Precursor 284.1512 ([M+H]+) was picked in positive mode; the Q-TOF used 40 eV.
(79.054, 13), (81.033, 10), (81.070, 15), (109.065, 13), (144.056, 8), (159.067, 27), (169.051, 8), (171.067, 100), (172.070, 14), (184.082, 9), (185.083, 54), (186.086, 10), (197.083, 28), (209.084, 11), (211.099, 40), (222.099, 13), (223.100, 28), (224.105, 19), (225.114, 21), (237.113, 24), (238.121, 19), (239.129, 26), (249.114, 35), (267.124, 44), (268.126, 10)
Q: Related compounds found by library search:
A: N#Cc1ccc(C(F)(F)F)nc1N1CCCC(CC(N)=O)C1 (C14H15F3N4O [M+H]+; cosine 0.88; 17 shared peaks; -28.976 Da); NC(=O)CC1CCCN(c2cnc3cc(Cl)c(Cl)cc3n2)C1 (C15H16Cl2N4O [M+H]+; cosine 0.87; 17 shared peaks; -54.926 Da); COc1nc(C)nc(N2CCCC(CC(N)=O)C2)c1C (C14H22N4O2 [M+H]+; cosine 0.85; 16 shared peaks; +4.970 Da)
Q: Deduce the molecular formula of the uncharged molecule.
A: C15H17N5O
Q: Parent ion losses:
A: H3N (ammonia) to 267.124
Q: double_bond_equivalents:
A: 10
Q: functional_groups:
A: amide, nitrile, pyridine, piperidine, imidazole
Q: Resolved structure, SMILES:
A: N#Cc1c(N2CCCC(CC(N)=O)C2)nc2ccccn12
Q: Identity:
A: 2-(1-{3-cyanoimidazo[1,2-a]pyridin-2-yl}piperidin-3-yl)acetamide
